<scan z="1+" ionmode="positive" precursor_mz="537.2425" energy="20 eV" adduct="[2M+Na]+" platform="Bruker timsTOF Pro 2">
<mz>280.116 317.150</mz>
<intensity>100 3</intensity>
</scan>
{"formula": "C12H19NO5", "fragments": "280.116 C12H19NNaO5+"}
